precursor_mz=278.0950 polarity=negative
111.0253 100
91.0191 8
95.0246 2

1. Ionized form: [M-H]-
2. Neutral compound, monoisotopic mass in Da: 279.1019
3. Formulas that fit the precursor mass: C13H14FN3O3 (+1.3 ppm), C8H17F4N3OS (-2.0 ppm), C13H17N3O2S (-6.7 ppm), C11H14ClN7 (+8.4 ppm); 25 CHNOPSFCl formulas within 10 ppm
4. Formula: C13H14FN3O3
5. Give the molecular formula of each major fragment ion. 111.0253 C6H4FO-; 91.0191 C6H3O-
6. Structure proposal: CCc1nonc1NC(=O)C(C)Oc1ccccc1F
7. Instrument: Bruker timsTOF Pro 2
8. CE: 40 eV
9. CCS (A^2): 161.2
